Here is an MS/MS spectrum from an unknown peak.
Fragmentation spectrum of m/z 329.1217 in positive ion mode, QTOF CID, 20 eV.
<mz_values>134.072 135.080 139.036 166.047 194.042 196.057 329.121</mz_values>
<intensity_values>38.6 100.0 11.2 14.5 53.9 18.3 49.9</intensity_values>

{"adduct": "[M+H]+", "neutral_mass": "328.1136", "precursor_ion": "C17H15F2N4O+", "fragments": "196.057 C10H8F2NO+, 194.042 C10H6F2NO+, 166.047 C9H6F2N+", "formula": "C17H14F2N4O", "rdbe": "12", "groups": "tertiary amine, benzene ring, pyrimidine, aryl fluoride", "smiles": "Fc1ccc(-c2nc(CN3CCc4cncnc4C3)co2)cc1F"}
